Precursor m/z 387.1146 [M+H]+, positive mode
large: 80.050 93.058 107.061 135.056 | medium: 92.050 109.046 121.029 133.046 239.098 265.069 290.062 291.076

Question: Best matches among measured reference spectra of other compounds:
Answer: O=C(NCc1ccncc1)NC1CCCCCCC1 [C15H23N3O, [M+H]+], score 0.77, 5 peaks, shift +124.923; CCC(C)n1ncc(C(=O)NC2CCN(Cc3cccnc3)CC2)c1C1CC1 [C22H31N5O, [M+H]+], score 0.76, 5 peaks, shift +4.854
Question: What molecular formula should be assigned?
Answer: C23H15FN2O3
Question: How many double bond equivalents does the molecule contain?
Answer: 17
Question: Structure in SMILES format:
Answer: O=C1c2oc3ccccc3c(=O)c2C(c2ccc(F)cc2)N1Cc1ccncc1
Question: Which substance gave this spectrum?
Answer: 1-(4-fluorophenyl)-2-[(pyridin-4-yl)methyl]-1H,2H,3H,9H-chromeno[2,3-c]pyrrole-3,9-dione
Question: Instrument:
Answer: Bruker timsTOF Pro 2
Question: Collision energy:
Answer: 60 eV
Question: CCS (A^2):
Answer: 194.8
